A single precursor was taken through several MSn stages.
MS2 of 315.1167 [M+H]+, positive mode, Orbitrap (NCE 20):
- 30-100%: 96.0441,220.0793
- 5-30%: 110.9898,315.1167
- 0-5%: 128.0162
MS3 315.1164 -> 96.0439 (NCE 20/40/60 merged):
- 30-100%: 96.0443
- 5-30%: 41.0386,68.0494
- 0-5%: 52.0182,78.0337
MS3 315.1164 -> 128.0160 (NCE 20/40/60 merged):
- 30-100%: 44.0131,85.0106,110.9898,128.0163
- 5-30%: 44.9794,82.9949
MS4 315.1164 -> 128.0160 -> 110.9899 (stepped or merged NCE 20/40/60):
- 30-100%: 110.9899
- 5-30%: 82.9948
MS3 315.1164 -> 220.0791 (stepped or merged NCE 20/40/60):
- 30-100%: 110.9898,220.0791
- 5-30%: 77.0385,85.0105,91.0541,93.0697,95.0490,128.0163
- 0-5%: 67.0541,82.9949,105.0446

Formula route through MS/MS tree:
C17H19N2O2S+ -(C12H13NOS)-> C5H6NO+
C17H19N2O2S+ -(C12H13NO)-> C5H6NOS+ -(H3N)-> C5H3OS+
C17H19N2O2S+ -(C5H5NO)-> C12H14NOS+
What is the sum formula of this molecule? C17H18N2O2S
Report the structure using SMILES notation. c1ccc(OC2CC3CCC(C2)N3C(=O)c2ccsc2)cn1
